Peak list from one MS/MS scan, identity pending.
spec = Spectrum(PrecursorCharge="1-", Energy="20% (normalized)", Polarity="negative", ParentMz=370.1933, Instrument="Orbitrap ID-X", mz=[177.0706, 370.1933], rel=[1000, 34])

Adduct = [M-H]-
Formula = C16H29N5O3S
Groups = sulfonamide, urea, piperidine, pyrazole
Smiles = CCc1nn(C)c(CC)c1CNC(=O)N1CCC(CS(N)(=O)=O)CC1
